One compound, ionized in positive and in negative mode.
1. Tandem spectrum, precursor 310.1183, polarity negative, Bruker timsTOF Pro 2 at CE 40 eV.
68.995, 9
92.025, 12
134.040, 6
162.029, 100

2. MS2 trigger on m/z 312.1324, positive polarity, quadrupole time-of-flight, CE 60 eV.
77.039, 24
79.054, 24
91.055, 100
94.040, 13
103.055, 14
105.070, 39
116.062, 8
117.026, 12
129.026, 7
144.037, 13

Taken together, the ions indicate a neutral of 311.1256 from 310.1183 as [M-H]-, 311.1251 from 312.1324 as [M+H]+.
Formula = C15H16F3N3O
Fragments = from the [M-H]- precursor, 162.029 C5H3F3N3-; 92.025 C4H2N3-; 68.995 CF3-
Smiles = CC(c1ccccc1)C(CO)Nc1nccc(C(F)(F)F)n1
Name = 3-phenyl-2-{[4-(trifluoromethyl)pyrimidin-2-yl]amino}butan-1-ol
